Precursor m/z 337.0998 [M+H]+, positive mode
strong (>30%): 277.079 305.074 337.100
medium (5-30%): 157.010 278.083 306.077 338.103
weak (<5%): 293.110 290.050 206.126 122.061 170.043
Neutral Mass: 336.0922
Formula: C16H14F2N2O4
Fragments: 305.074 C15H11F2N2O3+, 277.079 C14H11F2N2O2+, 157.010 C7H3F2O2+
Smiles: COC(=O)N(C)c1ccc(NC(=O)c2c(F)ccc(O)c2F)cc1
Name: methyl N-[4-(2,6-difluoro-3-hydroxybenzamido)phenyl]-N-methylcarbamate
Instrument: Bruker timsTOF Pro 2
Collision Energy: 20 eV
Ccs: 180.9
